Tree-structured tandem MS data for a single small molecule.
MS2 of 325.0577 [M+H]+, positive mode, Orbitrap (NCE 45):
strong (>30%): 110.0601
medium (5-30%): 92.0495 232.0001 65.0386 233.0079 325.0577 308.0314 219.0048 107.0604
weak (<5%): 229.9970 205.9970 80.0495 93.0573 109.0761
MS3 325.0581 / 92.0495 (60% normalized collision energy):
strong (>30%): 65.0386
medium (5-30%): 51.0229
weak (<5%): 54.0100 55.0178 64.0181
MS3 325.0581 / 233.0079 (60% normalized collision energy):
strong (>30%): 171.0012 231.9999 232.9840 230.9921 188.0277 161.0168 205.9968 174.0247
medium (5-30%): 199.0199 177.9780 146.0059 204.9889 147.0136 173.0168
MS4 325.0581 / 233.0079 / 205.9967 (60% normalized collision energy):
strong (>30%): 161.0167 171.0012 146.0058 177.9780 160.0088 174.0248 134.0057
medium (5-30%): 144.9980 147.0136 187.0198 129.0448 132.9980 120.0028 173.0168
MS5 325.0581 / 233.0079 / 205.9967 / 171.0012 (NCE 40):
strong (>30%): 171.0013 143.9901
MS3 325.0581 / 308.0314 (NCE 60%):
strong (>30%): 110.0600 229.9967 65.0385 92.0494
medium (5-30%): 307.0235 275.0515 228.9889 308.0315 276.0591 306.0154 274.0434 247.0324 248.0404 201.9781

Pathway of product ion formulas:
C16H13N4S2+, minus C10H7N3S2 gives C6H6N+
C16H13N4S2+, minus C6H6N gives C10H7N3S2+, minus CHN gives C9H6N2S2+, minus H3S gives C9H3N2S+
C16H13N4S2+, minus H3N gives C16H10N3S2+
Top-ranked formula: C16H12N4S2
Putative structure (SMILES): c1ccc(CNc2ncnc3scc(-c4cccs4)c23)nc1
